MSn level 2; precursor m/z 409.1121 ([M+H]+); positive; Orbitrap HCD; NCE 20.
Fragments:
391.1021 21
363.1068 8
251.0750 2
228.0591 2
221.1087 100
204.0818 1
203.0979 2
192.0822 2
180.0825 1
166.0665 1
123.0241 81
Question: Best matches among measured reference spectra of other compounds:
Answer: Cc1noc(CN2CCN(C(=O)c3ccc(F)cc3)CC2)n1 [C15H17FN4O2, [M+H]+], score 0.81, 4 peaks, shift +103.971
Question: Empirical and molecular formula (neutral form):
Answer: C20H19ClF2N2O3
Question: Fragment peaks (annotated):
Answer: 391.1021 C20H18ClF2N2O2+, 363.1068 C19H18ClF2N2O+, 221.1087 C12H14FN2O+, 123.0241 C7H4FO+
Question: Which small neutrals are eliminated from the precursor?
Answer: H2O (water) to 391.1021
Question: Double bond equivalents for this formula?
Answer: 11
Question: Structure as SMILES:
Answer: O=C(c1ccc(F)cc1)N1CCCN(C(=O)C(O)c2ccc(Cl)cc2F)CC1
